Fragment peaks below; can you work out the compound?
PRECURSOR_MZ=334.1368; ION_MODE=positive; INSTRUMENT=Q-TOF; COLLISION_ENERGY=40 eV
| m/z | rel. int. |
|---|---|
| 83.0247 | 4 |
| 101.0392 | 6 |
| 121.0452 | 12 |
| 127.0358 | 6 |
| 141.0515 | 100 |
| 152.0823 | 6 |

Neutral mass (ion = [M+H]+): 334.1368 - 1.0073 = 333.1295 Da.
Accurate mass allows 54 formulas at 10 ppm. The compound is C17H17F2N3O2 (+1.9 ppm, 10 rings plus double bonds).
Explained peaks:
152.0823 C7H10N3O+, loss of C10H8F2O
141.0515 C8H7F2+, loss of C9H11N3O2
127.0358 C7H5F2+, loss of C10H13N3O2
121.0452 C8H6F+, loss of C9H12FN3O2
Final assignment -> 5-[2-(2,4-difluorophenyl)propyl]-3-(2-propyl-1,3-oxazol-4-yl)-1,2,4-oxadiazole, C17H17F2N3O2, CCCc1nc(-c2noc(CC(C)c3ccc(F)cc3F)n2)co1
